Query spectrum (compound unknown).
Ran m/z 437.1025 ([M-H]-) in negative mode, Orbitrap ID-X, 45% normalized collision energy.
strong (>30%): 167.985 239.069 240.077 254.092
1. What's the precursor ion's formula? C22H18ClN4O4-
2. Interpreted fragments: 240.077 C13H10N3O2-; 167.985 C7H3ClNO2-
3. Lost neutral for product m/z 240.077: C9H8ClNO2
4. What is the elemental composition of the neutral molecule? C22H19ClN4O4
5. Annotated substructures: amide; methoxy; benzene ring; pyrazole; aryl chloride
6. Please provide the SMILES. COc1ccc(-c2cc3c(=O)n(CC(=O)Nc4cc(Cl)ccc4OC)ccn3n2)cc1
7. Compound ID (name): N-(5-chloro-2-methoxyphenyl)-2-(2-(4-methoxyphenyl)-4-oxopyrazolo[1,5-a]pyrazin-5(4H)-yl)acetamide
